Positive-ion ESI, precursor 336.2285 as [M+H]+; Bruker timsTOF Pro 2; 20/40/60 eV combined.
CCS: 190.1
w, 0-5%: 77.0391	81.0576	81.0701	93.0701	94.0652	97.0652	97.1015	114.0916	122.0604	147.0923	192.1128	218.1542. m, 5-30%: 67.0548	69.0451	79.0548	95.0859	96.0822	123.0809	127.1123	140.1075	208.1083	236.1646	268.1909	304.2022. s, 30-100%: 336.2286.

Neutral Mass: 335.2209
Precursor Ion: C18H30N3O3+
Fragments: 304.2022 C17H26N3O2+; 236.1646 C14H22NO2+; 140.1075 C8H14NO+; 127.1123 C8H15O+; 123.0809 C8H11O+; 96.0822 C6H10N+; 95.0859 C7H11+; 69.0451 C3H5N2+
Neutral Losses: CH4O (methanol) to 304.2022
Formula: C18H29N3O3
Rdbe: 6
Groups: amide, alcohol, methoxy, imidazole
Smiles: COC1(C(=O)NC2CC(Cn3ccnc3)CC2O)CCCCCC1
